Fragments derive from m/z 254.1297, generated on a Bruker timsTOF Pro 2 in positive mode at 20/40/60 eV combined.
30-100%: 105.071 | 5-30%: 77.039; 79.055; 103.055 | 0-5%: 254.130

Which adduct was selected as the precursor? [M+H]+
Formula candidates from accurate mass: C15H15N3O (+3.6 ppm), C14H20ClNO (-3.6 ppm), C10H21FNO3P (-7.4 ppm); 12 CHNOPSFCl formulas within 10 ppm
Assigned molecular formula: C15H15N3O
Major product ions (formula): 105.071 C8H9+, 103.055 C8H7+, 79.055 C6H7+, 77.039 C6H5+
Diagnostic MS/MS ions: 77.039 = phenyl
State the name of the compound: 5-{[(4-methylphenyl)methyl]amino}-2-(prop-1-en-2-yl)-1,3-oxazole-4-carbonitrile
Write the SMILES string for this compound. C=C(C)c1nc(C#N)c(NCc2ccc(C)cc2)o1
